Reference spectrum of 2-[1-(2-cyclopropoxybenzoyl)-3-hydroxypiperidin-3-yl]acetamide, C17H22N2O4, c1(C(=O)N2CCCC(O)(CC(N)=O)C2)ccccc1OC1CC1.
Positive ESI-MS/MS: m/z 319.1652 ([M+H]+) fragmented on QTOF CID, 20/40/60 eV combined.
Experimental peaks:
Product m/z | Abundance | assignment
319.165 | 386 | C17H23N2O4+
199.145 | 469 | 
181.134 | 241 | 
161.060 | 1000 | C10H9O2+
141.103 | 392 | C7H13N2O+
133.065 | 458 | C9H9O+
133.030 | 956 | C8H5O2+
117.070 | 311 | C9H9+
115.054 | 843 | C9H7+
105.070 | 520 | C8H9+
91.054 | 298 | C7H7+
77.039 | 347 | C6H5+
Ion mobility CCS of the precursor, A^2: 170.7
